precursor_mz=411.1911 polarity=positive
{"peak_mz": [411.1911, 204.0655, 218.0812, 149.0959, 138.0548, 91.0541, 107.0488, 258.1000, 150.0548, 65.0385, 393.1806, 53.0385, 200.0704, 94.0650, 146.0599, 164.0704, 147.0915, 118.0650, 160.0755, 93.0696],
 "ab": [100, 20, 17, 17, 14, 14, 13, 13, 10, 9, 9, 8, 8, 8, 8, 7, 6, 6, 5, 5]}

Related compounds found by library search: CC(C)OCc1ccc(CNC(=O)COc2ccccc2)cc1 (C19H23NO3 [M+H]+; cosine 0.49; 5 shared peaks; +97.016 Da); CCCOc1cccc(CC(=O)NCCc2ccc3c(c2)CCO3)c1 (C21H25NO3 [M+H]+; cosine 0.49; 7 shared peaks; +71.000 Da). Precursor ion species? [M+H]+. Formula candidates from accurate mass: C23H26N2O5 (-0.8 ppm), C16H31F5N2S2 (-2.6 ppm), C10H25F3N8O6 (-2.7 ppm), C22H29F2O3P (+3.9 ppm), C11H29F3N8OS2 (-4.8 ppm); 62 CHNOPSFCl formulas within 5 ppm. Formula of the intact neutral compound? C23H26N2O5. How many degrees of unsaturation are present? 12. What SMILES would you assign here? CC(C)c1ccc(OCC(=O)NCC2CC(=O)N(c3ccc4c(c3)OCO4)C2)cc1. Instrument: Orbitrap ID-X, MSn scans merged into one pseudo-MS2. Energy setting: NCE 20/40/45/60 merged.
